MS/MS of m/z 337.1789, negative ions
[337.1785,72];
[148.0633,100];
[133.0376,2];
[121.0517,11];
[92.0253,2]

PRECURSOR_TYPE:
[M-H]-
What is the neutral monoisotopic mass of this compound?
338.1855
Formulas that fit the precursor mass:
C15H31O6P (+1.0 ppm), C18H22N6O (+2.0 ppm), C19H27FO4 (-9.3 ppm); 36 CHNOPSFCl formulas within 10 ppm
Determine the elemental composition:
C18H22N6O
Any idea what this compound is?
1-({2-[({1-methyl-1H-pyrazolo[3,4-d]pyrimidin-4-yl}amino)methyl]phenyl}methyl)pyrrolidin-3-ol
Please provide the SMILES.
Cn1ncc2c(NCc3ccccc3CN3CCC(O)C3)ncnc21
Which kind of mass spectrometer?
Bruker timsTOF Pro 2
Collision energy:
stepped 20/40/60 eV
Collision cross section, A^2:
180.1
